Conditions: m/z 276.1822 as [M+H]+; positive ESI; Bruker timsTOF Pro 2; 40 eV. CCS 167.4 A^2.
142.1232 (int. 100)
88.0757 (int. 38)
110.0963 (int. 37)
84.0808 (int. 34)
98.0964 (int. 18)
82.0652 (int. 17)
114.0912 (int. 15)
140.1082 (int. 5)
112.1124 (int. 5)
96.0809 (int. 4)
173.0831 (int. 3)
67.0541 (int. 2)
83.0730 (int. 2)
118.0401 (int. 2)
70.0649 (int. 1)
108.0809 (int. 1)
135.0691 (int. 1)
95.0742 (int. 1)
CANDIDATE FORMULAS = C14H21N5O (+1.1 ppm), C14H29NS2 (+2.8 ppm), C9H21F4N5 (+5.9 ppm); 7 CHNOPSFCl formulas within 10 ppm
FORMULA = C14H21N5O
FRAGMENTS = 142.1232 C8H16NO+, 110.0963 C7H12N+, 88.0757 C4H10NO+
NAME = 2-amino-6-{[1-(2-methoxyethyl)piperidin-4-yl]amino}pyridine-3-carbonitrile
SMILES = COCCN1CCC(Nc2ccc(C#N)c(N)n2)CC1
